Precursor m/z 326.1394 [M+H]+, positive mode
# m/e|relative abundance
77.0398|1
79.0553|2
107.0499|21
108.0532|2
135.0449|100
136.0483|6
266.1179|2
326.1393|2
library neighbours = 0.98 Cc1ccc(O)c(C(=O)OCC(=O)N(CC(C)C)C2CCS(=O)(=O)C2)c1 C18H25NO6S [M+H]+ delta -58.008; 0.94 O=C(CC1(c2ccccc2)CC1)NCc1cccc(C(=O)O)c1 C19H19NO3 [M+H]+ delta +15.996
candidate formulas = C19H19NO4 (+2.2 ppm), C10H24N5O3PS (-5.0 ppm), C10H18F3N7S (+7.6 ppm); 44 CHNOPSFCl formulas within 10 ppm
formula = C19H19NO4
fragments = 135.0449 C8H7O2+, 107.0499 C7H7O+
groups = ester, amide, methoxy, benzene ring, furan
smiles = COC(=O)C1CCN(C(=O)c2ccoc2C2CC2)c2ccccc21
instrument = Bruker timsTOF Pro 2
collision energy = 20 eV
ccs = 171.6
